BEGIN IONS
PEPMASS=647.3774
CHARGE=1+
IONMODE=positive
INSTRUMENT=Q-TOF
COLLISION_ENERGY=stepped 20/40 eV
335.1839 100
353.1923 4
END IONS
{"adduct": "[2M+Na]+", "formula": "C18H24N4O", "fragments": "335.1839 C18H24N4NaO+"}
